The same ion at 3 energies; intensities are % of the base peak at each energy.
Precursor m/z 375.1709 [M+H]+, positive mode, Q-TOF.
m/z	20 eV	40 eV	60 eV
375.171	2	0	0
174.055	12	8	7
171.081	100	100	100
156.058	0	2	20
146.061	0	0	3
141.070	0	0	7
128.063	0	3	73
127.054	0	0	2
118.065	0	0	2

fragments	174.055 C10H8NO2+; 171.081 C12H11O+; 156.058 C11H8O+; 128.063 C10H8+
formula	C23H22N2O3
smiles	O=C1CCc2cc(C(=O)N(C)Cc3ccc4cc(OC)ccc4c3)ccc2N1
name	N-[(6-methoxynaphthalen-2-yl)methyl]-N-methyl-2-oxo-1,2,3,4-tetrahydroquinoline-6-carboxamide
